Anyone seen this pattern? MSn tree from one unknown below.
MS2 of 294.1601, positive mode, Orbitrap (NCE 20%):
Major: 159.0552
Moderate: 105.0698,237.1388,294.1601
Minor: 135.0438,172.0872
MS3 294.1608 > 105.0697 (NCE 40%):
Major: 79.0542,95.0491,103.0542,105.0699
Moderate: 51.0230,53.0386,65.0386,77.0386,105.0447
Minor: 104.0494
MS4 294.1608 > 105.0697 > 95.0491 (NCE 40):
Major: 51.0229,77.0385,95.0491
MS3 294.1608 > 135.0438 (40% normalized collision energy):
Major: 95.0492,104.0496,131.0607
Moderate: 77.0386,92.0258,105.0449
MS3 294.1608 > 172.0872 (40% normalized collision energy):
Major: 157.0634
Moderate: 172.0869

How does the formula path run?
C18H20N3O+ -(C10H11N3O)-> C8H9+
C18H20N3O+ -(C8H10O)-> C10H10N3+
1. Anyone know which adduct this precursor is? [M+H]+
2. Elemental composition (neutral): C18H19N3O
3. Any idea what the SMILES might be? Cc1cccc(CN(C)C(=O)c2cnn3ccc(C)cc23)c1
